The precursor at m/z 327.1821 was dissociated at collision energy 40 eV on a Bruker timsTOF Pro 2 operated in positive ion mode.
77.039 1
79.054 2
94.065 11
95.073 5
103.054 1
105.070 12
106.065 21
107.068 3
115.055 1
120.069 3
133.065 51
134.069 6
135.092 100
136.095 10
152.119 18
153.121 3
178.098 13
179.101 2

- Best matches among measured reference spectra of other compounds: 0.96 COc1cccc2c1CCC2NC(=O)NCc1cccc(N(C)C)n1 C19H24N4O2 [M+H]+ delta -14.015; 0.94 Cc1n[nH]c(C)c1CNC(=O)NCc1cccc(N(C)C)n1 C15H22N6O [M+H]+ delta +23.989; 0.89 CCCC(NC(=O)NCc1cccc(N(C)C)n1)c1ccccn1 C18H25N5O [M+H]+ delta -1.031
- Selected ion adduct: [M+H]+
- What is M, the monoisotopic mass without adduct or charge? 326.1743
- From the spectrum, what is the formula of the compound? C18H22N4O2
- Peak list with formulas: 178.098 C9H12N3O+; 152.119 C8H14N3+; 135.092 C8H11N2+; 133.065 C9H9O+; 106.065 C7H8N+; 105.070 C8H9+; 95.073 C6H9N+; 94.065 C6H8N+
- Report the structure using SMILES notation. CN(C)c1cccc(CNC(=O)NC2CCc3c(O)cccc32)n1
